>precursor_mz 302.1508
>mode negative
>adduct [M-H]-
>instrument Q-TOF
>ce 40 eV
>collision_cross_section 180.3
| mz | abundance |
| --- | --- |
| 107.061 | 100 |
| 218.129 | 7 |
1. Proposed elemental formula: C16H21N3O3
2. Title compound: 1-(1-hydroxycyclopropanecarbonyl)-N-(4-methylpyridin-2-yl)piperidine-4-carboxamide
3. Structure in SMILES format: Cc1ccnc(NC(=O)C2CCN(C(=O)C3(O)CC3)CC2)c1
